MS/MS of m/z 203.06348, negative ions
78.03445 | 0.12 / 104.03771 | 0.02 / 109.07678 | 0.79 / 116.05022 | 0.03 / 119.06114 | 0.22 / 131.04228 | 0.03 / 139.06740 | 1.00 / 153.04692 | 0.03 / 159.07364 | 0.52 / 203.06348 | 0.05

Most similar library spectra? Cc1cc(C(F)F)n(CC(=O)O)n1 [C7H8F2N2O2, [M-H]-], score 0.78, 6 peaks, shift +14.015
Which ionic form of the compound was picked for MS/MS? [M-H]-
Exact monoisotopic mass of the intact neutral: 204.0710
Which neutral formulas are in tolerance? C13H13Cl (+0.9 ppm), C8H10F2N2O2 (-1.4 ppm), C9H14FO2P (-3.9 ppm), C11H9FN2O (+4.2 ppm), C10H14ClFO (-4.7 ppm)
Anyone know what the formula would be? C8H10F2N2O2
Key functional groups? carboxylic acid; pyrazole
SMILES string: Cc1nn(C(F)F)c(C)c1CC(=O)O
MS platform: Orbitrap ID-X
CE: NCE 20
